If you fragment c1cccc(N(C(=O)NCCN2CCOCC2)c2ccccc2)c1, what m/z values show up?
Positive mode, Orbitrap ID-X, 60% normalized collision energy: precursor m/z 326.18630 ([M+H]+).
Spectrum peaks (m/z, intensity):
{"masses": [65.03843, 70.06492, 93.03333, 111.04387, 114.09112, 157.09693, 167.07293, 168.08068, 195.09150, 196.07553, 239.11775], "heights": [3, 3, 5, 4, 10, 6, 4, 100, 11, 38, 66]}
